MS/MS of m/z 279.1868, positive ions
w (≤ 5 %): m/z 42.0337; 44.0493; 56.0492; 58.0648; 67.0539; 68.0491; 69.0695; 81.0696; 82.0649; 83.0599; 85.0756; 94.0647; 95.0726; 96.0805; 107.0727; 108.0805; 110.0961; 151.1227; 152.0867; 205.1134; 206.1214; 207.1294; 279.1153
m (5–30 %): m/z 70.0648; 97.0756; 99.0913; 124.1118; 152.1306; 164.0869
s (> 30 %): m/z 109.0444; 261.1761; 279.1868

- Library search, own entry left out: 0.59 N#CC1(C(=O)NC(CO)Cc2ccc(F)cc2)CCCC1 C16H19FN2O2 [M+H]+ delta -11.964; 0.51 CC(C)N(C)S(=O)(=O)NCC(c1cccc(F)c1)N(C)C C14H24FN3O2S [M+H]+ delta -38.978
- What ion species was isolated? [M+H]+
- Formula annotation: C16H23FN2O
- Key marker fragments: 109.0444 = fluorobenzyl
- Give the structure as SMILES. OC(CN1CCN(Cc2ccccc2F)CC1)C1CC1
- Which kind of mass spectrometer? Orbitrap ID-X
- Which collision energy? merged NCE 20/30/60
